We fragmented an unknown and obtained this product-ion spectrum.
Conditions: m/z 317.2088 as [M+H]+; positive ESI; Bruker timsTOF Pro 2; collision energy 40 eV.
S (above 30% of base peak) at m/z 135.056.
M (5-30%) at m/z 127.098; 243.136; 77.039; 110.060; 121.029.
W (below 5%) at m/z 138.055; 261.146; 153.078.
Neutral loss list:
C4H8 (butene) to 261.146
Proposed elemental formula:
C16H24N6O
Structure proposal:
CC(C)c1nnc(NC(=O)c2cc(C3CC3)n(C(C)(C)C)n2)[nH]1
